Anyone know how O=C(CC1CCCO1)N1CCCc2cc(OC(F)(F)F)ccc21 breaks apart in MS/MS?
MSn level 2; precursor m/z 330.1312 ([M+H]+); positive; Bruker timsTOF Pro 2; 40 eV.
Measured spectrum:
```text
- 71.0508 [22]
- 130.0661 [3]
- 190.0485 [77]
- 202.0485 [14]
- 216.0277 [48]
- 216.0640 [39]
- 218.0795 [100]
- 226.0486 [17]
- 242.0430 [2]
- 244.0593 [33]
```
Ion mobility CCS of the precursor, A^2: 173.3
